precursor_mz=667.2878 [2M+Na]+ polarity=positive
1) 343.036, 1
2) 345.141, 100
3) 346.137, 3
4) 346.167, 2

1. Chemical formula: C14H21F3N2O3
2. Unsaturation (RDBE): 4
3. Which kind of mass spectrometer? Bruker timsTOF Pro 2
4. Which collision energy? stepped 20/40/60 eV
5. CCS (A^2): 232.5
